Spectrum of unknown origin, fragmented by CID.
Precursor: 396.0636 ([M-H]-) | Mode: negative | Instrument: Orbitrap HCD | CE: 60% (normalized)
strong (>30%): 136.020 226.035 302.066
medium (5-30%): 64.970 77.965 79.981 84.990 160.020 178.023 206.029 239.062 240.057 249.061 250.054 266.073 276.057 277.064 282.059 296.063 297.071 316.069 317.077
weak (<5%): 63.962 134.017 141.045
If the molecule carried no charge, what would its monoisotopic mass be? 397.0708
Fragment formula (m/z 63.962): O2S-
Identify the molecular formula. C17H14F3N3O3S
Compound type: Pyrazoles
What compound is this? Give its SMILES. COc1ccc(-c2cc(C(F)F)nn2-c2ccc(S(N)(=O)=O)cc2)cc1F
Name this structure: Deracoxib
